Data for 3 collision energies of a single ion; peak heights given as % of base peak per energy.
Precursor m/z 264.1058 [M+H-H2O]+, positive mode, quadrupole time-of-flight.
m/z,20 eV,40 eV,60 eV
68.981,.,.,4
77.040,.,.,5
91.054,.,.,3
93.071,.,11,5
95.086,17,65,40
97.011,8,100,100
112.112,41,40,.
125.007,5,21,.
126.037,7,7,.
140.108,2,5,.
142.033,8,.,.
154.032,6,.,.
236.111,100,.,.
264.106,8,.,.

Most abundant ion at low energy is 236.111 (C13H18NOS+); at high energy it is 97.011 (C5H5S+).
1. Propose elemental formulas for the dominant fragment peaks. 236.111 C13H18NOS+, 125.007 C6H5OS+, 112.112 C7H14N+, 97.011 C5H5S+, 95.086 C7H11+, 93.071 C7H9+
2. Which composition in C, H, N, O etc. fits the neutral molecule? C14H19NO3S
3. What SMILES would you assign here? c1(CC(=O)NCC2(C(=O)O)CCCCC2)ccsc1
